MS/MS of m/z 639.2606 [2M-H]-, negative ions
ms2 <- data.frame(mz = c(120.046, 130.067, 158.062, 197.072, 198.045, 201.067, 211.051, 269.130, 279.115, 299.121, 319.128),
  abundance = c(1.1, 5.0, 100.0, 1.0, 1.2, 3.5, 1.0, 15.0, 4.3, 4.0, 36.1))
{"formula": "C17H18F2N2O2", "fragments": "201.067 C11H9N2O2-, 158.062 C10H8NO-, 130.067 C6H9FNO-", "smiles": "Cc1c(C(=O)NCC2C(C)(C)C2(F)F)c2ccccc2[nH]c1=O", "instrument": "Bruker timsTOF Pro 2", "collision_energy": "60 eV", "ccs": "236.8"}
